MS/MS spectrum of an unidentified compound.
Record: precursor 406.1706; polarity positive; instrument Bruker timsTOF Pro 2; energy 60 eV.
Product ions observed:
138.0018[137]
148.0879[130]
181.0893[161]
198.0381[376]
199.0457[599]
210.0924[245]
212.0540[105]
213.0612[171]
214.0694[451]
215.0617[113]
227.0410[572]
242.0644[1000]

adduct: [M+H]+
neutral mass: 405.1623
precursor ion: C22H24N5OS+
fragments: 242.0644 C14H12NOS+; 214.0694 C13H12NS+; 213.0612 C13H11NS+; 199.0457 C12H9NS+; 198.0381 C12H8NS+
formula: C22H23N5OS
rdbe: 14
groups: amide, aniline nitrogen, benzene ring, pyridine, piperazine, pyrimidine
smiles: c1c(Sc2ncccc2C(=O)N2CCN(c3ncccn3)CC2)ccc(C)c1C
